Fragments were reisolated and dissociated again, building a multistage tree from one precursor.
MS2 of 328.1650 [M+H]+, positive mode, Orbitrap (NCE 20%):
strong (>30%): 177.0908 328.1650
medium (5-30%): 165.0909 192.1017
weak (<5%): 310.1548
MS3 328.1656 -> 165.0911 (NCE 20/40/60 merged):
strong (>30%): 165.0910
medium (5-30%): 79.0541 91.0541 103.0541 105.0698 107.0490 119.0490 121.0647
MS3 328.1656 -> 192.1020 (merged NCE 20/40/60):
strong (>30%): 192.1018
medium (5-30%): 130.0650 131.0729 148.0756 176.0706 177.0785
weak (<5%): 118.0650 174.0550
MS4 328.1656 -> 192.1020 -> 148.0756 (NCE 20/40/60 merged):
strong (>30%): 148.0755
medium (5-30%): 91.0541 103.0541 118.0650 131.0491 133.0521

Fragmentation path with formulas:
C18H22N3O3+ -(C8H9N3O)-> C10H13O2+
C18H22N3O3+ -(C7H8N2O)-> C11H14NO2+ -(C2H4O)-> C9H10NO+
Top-ranked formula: C18H21N3O3
Suggested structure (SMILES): O(C)c1cc2c(cc1OC)CCN(C(=O)c1nc(C)cc(C)n1)C2
